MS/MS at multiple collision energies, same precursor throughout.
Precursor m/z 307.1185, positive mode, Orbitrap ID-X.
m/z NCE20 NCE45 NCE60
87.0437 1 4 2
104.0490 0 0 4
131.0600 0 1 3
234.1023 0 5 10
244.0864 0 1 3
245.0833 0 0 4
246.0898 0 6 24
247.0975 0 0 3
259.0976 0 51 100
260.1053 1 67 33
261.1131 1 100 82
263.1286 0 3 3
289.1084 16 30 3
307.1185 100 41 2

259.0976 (C16H11N4+) becomes the base peak at high energy, while 307.1185 (C17H15N4O2+) holds that role at low energy.
Adduct: [M+H]+
Fragments: 289.1084 C17H13N4O+; 261.1131 C16H13N4+; 260.1053 C16H12N4+; 259.0976 C16H11N4+
Formula: C17H14N4O2
Smiles: Cc1ccc(C(=O)O)cc1Nc1nccc(-c2cccnc2)n1
